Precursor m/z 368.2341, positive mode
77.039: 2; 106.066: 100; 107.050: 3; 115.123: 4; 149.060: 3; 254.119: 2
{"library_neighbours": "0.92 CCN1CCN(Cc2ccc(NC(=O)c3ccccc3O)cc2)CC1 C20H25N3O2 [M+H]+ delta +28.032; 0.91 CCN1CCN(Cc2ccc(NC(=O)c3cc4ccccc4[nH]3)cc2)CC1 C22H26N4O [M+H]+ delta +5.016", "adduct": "[M+H]+", "formula": "C22H29N3O2", "precursor_ion": "C22H30N3O2+", "fragments": "115.123 C6H15N2+, 107.050 C7H7O+, 106.066 C7H8N+", "smiles": "CCN1CCN(Cc2ccc(NC(=O)CCOc3ccccc3)cc2)CC1", "instrument": "Bruker timsTOF Pro 2", "collision_energy": "40 eV", "ccs": "204.4"}
